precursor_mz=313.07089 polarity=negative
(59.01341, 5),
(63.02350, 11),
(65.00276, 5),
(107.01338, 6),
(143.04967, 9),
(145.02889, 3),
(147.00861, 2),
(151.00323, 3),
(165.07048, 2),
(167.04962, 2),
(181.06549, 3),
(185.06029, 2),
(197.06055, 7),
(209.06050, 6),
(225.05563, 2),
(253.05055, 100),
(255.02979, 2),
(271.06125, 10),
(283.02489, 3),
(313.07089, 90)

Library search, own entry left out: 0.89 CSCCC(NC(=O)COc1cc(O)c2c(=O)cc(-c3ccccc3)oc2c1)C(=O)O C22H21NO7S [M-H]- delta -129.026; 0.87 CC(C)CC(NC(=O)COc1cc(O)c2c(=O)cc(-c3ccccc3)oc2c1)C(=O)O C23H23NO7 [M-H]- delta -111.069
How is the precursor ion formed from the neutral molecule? [M-H]-
Formula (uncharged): C17H14O6
Annotate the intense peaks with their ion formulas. 271.06125 C15H11O5-, 253.05055 C15H9O4-, 63.02350 C5H3-
Is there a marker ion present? 59.01341 = acetate or sugar cross-ring ion
Natural-product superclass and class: Shikimates and Phenylpropanoids / Flavonoids / Dihydroflavonols
Canonical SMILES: CC(=O)OC1C(=O)c2c(O)cc(O)cc2OC1c1ccccc1
MS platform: Orbitrap ID-X
Collision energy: merged NCE 20/30/45/60
